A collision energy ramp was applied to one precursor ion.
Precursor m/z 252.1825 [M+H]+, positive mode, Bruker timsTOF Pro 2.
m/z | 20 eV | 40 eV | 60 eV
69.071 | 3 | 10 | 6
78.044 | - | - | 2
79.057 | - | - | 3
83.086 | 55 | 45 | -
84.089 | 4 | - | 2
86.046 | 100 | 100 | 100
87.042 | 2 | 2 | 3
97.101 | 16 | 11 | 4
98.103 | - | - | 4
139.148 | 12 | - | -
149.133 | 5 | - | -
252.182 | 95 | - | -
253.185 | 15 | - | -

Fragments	139.148 C10H19+, 97.101 C7H13+, 86.046 CH4N5+, 83.086 C6H11+
Formula	C12H21N5O
Smiles	C(C1CCCCC1)C(CC)C(=O)Nc1nnn[nH]1
